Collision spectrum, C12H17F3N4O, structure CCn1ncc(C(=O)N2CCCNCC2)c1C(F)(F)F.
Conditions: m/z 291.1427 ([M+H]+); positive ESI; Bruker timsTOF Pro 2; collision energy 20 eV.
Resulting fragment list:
strong (>30%): 191.043 248.100 271.137 291.143
weak (<5%): 99.093 223.099 231.125 251.132
CCS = 163.8
